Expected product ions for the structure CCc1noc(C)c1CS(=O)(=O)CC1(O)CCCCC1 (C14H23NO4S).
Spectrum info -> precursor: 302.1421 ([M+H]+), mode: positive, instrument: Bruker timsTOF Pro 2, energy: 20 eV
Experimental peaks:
95.0867:30[C7H11+] 96.0450:593[C5H6NO+] 110.0608:100[C6H8NO+] 124.0761:999[C7H10NO+] 190.0538:108[C7H12NO3S+] 220.1704:20 284.1323:61[C14H22NO3S+] 302.1427:629[C14H24NO4S+]
CCS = 171.3
